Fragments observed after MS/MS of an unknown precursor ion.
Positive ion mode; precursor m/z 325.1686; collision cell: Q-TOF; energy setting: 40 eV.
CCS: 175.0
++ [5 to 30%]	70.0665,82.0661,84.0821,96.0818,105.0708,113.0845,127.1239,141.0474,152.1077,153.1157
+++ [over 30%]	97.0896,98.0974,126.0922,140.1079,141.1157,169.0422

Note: [M+H]+ assumed; M = 325.1686 - 1.0073 = 324.1613 Da.
Accurate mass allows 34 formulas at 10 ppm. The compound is C17H25ClN2O2 (+2.7 ppm, 6 rings plus double bonds).
Which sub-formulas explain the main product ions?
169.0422 C9H10ClO+, loss of C8H16N2O
141.1157 C8H15NO+, loss of C9H11ClNO
126.0922 C7H12NO+, loss of C10H14ClNO
98.0974 C6H12N+, loss of C11H14ClNO2
97.0896 C6H11N+, loss of C11H15ClNO2
Q: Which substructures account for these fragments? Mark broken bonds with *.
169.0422 *C(C)Oc1cc(C)ccc1Cl
141.1157 *C1CCCN(C(=O)C(*)C)C1
126.0922 *CC1CCCN(C(*)=O)C1
97.0896 *CC1CCCN(*)C1
Note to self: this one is CNCC1CCCN(C(=O)C(C)Oc2cc(C)ccc2Cl)C1, C17H25ClN2O2.
